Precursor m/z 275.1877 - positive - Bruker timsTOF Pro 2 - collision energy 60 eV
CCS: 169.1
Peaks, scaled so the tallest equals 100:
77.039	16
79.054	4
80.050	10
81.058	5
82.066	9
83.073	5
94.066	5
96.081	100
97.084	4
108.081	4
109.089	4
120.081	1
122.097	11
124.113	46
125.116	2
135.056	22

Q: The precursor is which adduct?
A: [M+H]+
Q: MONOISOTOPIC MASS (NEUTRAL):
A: 274.1794
Q: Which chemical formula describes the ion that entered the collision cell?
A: C15H23N4O+
Q: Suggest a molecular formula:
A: C15H22N4O
Q: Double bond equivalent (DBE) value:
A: 7
Q: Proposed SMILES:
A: O=C(NC1CCN2CCCCC12)c1cc(C2CC2)[nH]n1
